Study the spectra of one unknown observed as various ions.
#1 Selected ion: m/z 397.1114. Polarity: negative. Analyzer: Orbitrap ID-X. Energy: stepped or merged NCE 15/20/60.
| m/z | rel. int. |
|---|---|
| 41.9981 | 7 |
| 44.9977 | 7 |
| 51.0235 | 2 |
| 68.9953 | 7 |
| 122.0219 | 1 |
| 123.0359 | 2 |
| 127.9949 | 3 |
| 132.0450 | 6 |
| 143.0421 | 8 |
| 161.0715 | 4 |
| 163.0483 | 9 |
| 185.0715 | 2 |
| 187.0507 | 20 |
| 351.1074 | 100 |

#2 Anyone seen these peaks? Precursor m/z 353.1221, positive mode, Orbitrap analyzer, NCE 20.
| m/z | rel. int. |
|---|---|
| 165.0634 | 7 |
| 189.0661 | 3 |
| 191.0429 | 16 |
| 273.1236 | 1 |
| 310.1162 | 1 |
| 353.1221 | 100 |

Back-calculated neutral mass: 352.1132 from 397.1114 as [M+HCOO]-; 352.1148 from 353.1221 as [M+H]+.
{"formula": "C16H15F3N4O2", "fragments": "from the [M+HCOO]- precursor, 351.1074 C16H14F3N4O2-, 187.0507 C10H7N2O2-, 163.0483 C6H6F3N2-, 143.0421 C6H5F2N2-, 68.9953 CF3-", "smiles": "Cc1nn(CC(F)(F)F)cc1C(=O)Nc1ccc2c(c1)C(=O)NCC2"}
